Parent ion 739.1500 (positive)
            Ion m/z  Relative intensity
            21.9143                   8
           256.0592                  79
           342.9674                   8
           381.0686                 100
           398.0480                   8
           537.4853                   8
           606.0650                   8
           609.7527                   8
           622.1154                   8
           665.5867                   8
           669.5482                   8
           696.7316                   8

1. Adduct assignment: [2M+Na]+
2. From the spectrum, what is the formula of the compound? C18H18N2O2S2
3. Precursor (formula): C36H36N4NaO4S4+
4. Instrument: Bruker timsTOF Pro 2
5. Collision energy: 60 eV
6. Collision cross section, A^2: 248.3
